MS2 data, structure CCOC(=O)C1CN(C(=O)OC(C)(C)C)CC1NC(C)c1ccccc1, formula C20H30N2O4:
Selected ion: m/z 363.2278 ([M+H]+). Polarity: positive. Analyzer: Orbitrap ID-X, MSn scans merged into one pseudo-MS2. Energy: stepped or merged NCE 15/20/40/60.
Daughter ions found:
51.0229 Th / 4 C4H3+
53.0385 Th / 3 C4H5+
55.0178 Th / 5 C3H3O+
59.0602 Th / 9
68.0493 Th / 13 C4H6N+
71.0602 Th / 6
73.0282 Th / 7 C3H5O2+
79.0540 Th / 4 C6H7+
95.0490 Th / 4 C6H7O+
96.0442 Th / 18 C5H6NO+
105.0697 Th / 92 C8H9+
142.0862 Th / 4 C7H12NO2+
159.1129 Th / 100 C7H15N2O2+
203.1030 Th / 6 C8H15N2O4+
263.1759 Th / 11 C15H23N2O2+
307.1658 Th / 20 C16H23N2O4+
